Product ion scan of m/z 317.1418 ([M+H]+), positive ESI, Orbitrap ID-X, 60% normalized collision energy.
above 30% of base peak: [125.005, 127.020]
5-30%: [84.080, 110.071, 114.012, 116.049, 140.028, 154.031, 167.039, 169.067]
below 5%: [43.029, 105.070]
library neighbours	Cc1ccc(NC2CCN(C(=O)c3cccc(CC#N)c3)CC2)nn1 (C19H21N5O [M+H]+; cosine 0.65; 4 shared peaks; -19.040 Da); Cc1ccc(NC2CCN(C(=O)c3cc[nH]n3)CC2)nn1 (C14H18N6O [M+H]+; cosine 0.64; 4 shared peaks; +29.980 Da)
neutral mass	316.1358
candidate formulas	C18H21ClN2O (+0.9 ppm), C9H25N4O4PS (+3.5 ppm), C12H22F2O7 (+3.7 ppm), C16H20N4OS (-4.0 ppm), C16H26ClO2P (-4.3 ppm); 23 CHNOPSFCl formulas within 5 ppm
formula	C16H20N4OS
fragments	167.039 C6H7N4S+, 154.031 C5H6N4S+, 105.070 C8H9+
groups	benzene ring
smiles	CCCCc1nnc2sc(COc3ccc(C)c(C)c3)nn12
